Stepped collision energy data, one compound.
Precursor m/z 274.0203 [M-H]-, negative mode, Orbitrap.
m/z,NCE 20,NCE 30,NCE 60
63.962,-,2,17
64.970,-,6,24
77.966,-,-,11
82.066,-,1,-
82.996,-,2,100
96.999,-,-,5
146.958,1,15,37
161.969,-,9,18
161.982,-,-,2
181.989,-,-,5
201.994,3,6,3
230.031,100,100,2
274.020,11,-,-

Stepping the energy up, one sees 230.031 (C9H12NO2S2-) lose its lead to 82.996 (C4H3S-).
Based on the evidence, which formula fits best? C10H13NO4S2. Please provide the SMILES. O=C(O)C1CCCN(S(=O)(=O)c2cccs2)C1.
